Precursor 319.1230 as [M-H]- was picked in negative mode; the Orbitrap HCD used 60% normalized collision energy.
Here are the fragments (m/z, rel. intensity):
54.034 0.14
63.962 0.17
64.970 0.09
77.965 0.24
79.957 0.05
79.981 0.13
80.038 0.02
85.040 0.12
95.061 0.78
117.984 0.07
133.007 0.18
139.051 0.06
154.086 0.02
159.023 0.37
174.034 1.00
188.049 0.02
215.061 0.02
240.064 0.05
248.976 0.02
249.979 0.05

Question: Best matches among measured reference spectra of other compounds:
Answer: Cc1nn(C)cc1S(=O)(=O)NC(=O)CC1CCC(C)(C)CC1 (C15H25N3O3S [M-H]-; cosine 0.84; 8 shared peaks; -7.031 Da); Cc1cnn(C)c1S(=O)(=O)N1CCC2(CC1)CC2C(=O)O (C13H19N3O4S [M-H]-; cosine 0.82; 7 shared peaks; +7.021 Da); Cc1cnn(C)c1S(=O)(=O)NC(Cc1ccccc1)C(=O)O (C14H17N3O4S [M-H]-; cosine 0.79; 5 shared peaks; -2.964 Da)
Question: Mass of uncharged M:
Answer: 320.1307
Question: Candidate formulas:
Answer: C15H20N4O2S (-1.3 ppm), C15H26ClO3P (-1.7 ppm), C13H14F2N8 (-2.1 ppm), C16H26Cl2O2 (-2.2 ppm); 24 CHNOPSFCl formulas within 5 ppm
Question: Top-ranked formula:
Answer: C15H20N4O2S
Question: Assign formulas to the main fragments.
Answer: 174.034 C5H8N3O2S-; 159.023 C5H7N2O2S-; 133.007 C3H5N2O2S-; 95.061 C5H7N2-; 79.981 H2NO2S-; 77.965 NO2S-; 63.962 O2S-; 54.034 C3H4N-
Question: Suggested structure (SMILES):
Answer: Cc1nn(C)cc1S(=O)(=O)NCC1Cc2ccccc2CN1
